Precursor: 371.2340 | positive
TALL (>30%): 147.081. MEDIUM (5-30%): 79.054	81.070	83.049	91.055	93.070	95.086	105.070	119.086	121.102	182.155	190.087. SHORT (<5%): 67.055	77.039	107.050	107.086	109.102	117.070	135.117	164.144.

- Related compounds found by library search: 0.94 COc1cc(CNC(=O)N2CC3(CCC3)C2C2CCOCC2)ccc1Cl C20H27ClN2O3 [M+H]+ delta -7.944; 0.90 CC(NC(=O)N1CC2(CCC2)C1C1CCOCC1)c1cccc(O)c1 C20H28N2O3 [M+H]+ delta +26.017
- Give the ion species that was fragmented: [M+H]+
- Neutral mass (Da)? 370.2256
- Composition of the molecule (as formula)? C22H30N2O3
- What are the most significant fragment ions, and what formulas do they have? 147.081 C10H11O+; 121.102 C9H13+; 119.086 C9H11+; 93.070 C7H9+; 91.055 C7H7+
- What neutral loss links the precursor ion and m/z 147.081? C12H20N2O2
- Which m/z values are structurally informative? 91.055 = benzyl/tropylium
- Which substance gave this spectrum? N-[2-(2,3-dihydro-1-benzofuran-5-yl)ethyl]-1-(oxan-4-yl)-2-azaspiro[3.3]heptane-2-carboxamide
- Propose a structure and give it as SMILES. c1cc2c(cc1CCNC(=O)N1CC3(CCC3)C1C1CCOCC1)CCO2
- Instrument: Bruker timsTOF Pro 2
- Which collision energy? 40 eV
- CCS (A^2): 188.5
